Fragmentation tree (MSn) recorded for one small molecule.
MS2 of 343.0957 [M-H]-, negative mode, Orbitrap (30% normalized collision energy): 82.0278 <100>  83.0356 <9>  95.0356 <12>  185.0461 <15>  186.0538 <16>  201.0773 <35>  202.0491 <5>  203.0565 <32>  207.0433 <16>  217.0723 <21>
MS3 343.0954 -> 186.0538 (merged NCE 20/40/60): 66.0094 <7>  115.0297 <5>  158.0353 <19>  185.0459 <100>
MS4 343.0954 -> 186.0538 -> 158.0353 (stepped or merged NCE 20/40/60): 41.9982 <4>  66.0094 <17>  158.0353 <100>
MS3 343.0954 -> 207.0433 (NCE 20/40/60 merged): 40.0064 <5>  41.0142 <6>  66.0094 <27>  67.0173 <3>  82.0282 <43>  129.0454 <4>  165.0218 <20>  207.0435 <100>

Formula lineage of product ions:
C17H16ClN4O2- -(C8H10ClO)-> C9H6N4O- -(CH2N)-> C8H4N3O-
{"formula": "C17H17ClN4O2", "smiles": "COc1cccc(CNc2ncn[nH]2)c1OCc1ccc(Cl)cc1"}
